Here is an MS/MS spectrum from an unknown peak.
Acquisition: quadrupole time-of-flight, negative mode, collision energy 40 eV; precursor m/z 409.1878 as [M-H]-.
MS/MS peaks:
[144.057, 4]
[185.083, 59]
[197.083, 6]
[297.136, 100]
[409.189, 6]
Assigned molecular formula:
C22H26N4O4
Structural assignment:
O=C(Nc1cc(NC(=O)C2CCCOC2)nc(-c2ccccc2)n1)C1CCCOC1
